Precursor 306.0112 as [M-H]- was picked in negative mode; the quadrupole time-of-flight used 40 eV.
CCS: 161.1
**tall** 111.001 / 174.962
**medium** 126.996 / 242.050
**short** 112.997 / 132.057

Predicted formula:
C13H10ClN3O2S
Give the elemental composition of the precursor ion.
C13H9ClN3O2S-
Identify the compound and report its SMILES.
O=S(=O)(Nc1nc2ccccc2[nH]1)c1cccc(Cl)c1
